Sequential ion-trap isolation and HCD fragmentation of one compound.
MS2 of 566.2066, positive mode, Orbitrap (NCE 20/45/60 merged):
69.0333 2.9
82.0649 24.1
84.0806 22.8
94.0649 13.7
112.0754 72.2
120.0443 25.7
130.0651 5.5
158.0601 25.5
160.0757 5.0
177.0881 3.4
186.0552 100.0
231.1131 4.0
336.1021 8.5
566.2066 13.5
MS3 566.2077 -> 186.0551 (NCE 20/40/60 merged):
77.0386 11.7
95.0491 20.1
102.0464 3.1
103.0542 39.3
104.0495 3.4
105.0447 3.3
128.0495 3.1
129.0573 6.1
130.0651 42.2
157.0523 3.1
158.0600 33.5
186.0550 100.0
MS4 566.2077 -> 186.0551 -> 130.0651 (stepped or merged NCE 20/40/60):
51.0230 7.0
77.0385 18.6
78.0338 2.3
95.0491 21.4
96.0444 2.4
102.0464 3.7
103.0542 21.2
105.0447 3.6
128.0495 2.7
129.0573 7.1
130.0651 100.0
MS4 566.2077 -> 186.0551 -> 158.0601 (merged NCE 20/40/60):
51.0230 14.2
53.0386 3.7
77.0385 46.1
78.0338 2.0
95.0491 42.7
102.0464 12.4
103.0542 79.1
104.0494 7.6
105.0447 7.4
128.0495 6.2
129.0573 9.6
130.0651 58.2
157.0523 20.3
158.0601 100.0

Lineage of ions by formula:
C31H29ClN7O2+ -(C20H21ClN6)-> C11H8NO2+ -(C2O2)-> C9H8N+
C31H29ClN7O2+ -(C20H21ClN6)-> C11H8NO2+ -(CO)-> C10H8NO+
ADDUCT: [M+H]+
FORMULA: C31H28ClN7O2
NAME: THZ1
SMILES: CN(C)CC=CC(=O)Nc1ccc(C(=O)Nc2cccc(Nc3ncc(Cl)c(-c4c[nH]c5ccccc45)n3)c2)cc1
